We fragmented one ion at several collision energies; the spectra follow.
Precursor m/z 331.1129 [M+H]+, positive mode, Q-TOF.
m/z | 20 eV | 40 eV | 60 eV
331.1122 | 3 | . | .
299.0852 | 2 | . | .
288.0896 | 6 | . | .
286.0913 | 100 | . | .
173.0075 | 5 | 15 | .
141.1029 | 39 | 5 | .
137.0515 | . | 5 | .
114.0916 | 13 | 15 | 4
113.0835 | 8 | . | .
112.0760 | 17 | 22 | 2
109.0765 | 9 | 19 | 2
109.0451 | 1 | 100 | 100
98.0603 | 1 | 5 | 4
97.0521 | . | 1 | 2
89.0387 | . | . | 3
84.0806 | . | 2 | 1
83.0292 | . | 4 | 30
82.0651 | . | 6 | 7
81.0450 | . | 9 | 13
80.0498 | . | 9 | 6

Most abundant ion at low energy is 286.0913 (C13H17FNO3S+); at high energy it is 109.0451 (C7H6F+).
fragments: 286.0913 C13H17FNO3S+, 173.0075 C7H6FO2S+, 141.1029 C7H13N2O+, 114.0916 C6H12NO+, 112.0760 C6H10NO+, 109.0765 C6H9N2+, 109.0451 C7H6F+, 81.0450 C4H5N2+
formula: C14H19FN2O4S
smiles: COCC1(C(N)=O)CCCN1S(=O)(=O)c1ccc(F)cc1C
